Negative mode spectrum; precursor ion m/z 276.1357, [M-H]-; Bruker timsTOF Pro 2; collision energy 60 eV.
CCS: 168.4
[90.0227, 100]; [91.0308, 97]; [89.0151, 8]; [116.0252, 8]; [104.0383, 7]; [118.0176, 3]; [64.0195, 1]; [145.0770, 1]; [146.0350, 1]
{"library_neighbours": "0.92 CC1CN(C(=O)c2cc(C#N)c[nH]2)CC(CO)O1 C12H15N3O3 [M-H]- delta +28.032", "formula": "C14H19N3O3", "smiles": "COCC1CN(C(=O)c2cc(C#N)c[nH]2)CC(C)(C)O1"}
